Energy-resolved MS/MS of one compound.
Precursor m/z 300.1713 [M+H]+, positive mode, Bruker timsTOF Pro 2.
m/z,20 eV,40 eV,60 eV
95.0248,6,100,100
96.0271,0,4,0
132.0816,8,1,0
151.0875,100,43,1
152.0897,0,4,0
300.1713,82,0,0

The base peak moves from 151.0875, C8H11N2O+, at the lowest energy to 95.0248, C4H3N2O+, at the highest.
FORMULA: C17H21N3O2
SMILES: CC(C)Cn1cc(C(=O)N2CC(CO)c3ccccc32)cn1
